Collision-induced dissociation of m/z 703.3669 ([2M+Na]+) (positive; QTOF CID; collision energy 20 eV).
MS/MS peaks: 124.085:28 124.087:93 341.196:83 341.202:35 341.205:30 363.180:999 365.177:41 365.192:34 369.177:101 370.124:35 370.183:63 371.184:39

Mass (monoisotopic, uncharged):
340.1899
Formula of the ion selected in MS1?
C38H48N8NaO4+
Main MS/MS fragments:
363.180 C19H24N4NaO2+; 124.087 C6H10N3+
Fragment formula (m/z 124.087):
C6H10N3+
What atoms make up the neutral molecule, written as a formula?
C19H24N4O2
RDB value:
10
Which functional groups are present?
amide, benzene ring, pyrazole
Give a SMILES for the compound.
Cc1ccccc1C(=O)NC(C(=O)N1CCc2[nH]ncc2C1)C(C)C
